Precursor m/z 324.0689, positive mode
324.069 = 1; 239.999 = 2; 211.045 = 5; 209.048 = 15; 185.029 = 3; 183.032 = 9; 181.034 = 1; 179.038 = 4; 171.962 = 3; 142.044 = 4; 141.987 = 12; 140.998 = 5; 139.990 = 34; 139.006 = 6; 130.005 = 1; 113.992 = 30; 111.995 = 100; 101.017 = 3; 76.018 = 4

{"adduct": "[M+H]+", "candidate_formulas": "C13H14ClN5OS (+2.7 ppm), C15H14FNO4S (-3.5 ppm), C9H12F2N5O4P (+6.6 ppm); 75 CHNOPSFCl formulas within 10 ppm", "formula": "C13H14ClN5OS", "fragments": "209.048 C10H10ClN2O+, 139.990 C6H3ClNO+, 111.995 C5H3ClN+", "smiles": "Cc1nsc(N2CCN(C(=O)c3ccc(Cl)cn3)CC2)n1", "instrument": "Bruker timsTOF Pro 2", "collision_energy": "40 eV", "ccs": "174.1"}
